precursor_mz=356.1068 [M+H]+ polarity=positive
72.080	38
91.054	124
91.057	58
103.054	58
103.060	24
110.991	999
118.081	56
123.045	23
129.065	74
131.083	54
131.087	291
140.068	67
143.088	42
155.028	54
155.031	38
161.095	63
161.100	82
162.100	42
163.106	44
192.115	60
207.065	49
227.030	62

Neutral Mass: 355.0991
Formula: C18H17N3O3S
Rdbe: 12
Smiles: O=C(Cn1nc(-c2cccs2)oc1=O)NC1(c2ccccc2)CCC1
Name: 2-[2-oxo-5-(thiophen-2-yl)-2,3-dihydro-1,3,4-oxadiazol-3-yl]-N-(1-phenylcyclobutyl)acetamide
Instrument: Bruker timsTOF Pro 2
Collision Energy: 40 eV
Ccs: 185.9
